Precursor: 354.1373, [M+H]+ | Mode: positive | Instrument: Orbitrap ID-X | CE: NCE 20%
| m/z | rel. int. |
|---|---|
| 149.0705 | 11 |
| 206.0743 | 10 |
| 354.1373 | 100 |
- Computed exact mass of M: 353.1310
- Elemental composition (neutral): C18H19N5OS
- Top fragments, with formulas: 206.0743 C10H12N3S+; 149.0705 C8H9N2O+
- 2D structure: O=C(c1ccccn1)N1CCN(c2ncnc3sc(CC)cc23)CC1
